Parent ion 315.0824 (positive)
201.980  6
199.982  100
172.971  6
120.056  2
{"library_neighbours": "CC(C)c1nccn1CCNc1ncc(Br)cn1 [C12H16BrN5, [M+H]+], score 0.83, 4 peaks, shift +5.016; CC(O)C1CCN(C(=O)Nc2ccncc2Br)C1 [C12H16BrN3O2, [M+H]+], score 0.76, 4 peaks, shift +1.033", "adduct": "[M+H]+", "formula": "C12H19BrN4O", "fragments": "199.982 C6H7BrN3+", "smiles": "COCCN(CCNc1ncncc1Br)C1CC1", "name": "5-bromo-N-{2-[cyclopropyl(2-methoxyethyl)amino]ethyl}pyrimidin-4-amine", "instrument": "Bruker timsTOF Pro 2", "collision_energy": "40 eV"}
